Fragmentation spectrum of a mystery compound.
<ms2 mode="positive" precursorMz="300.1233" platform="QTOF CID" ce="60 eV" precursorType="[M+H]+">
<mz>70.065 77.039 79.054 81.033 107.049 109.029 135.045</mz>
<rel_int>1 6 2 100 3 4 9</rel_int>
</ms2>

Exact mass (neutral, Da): 299.1158
Determine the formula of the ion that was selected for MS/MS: C17H18NO4+
Note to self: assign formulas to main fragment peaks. 135.045 C8H7O2+; 109.029 C6H5O2+; 107.049 C7H7O+; 81.033 C5H5O+; 77.039 C6H5+
State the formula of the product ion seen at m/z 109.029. C6H5O2+
What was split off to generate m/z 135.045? C9H11NO2
Any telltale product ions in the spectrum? 77.039 = phenyl
Give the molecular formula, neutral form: C17H17NO4
Unsaturation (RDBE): 10
Groups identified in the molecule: amide; benzene ring; furan
Annotated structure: O=C(C1COc2ccccc2O1)N(Cc1ccco1)C1CC1
